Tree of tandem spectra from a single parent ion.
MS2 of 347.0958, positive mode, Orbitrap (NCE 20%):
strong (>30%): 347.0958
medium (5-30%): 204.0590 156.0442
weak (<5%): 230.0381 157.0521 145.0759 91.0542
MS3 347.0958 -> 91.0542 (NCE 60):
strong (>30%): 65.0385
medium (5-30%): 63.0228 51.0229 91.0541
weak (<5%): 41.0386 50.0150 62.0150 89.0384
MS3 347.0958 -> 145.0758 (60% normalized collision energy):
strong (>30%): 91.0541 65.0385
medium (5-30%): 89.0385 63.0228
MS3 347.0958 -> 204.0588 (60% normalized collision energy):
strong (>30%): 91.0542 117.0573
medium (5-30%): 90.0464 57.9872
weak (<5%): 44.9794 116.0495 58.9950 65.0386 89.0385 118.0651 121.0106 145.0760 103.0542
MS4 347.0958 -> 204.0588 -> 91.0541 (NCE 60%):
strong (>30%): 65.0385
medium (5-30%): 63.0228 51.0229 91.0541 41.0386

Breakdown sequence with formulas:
C19H15N4OS+ -(C12H8N4OS)-> C7H7+
C19H15N4OS+ -(C9H5NO)-> C10H10N3S+ -(C3H3N3S)-> C7H7+
Give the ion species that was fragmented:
[M+H]+
Composition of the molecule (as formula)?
C19H14N4OS
Structure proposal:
c1ccc(Cc2nnc3n2N=C(c2cc4ccccc4o2)CS3)cc1
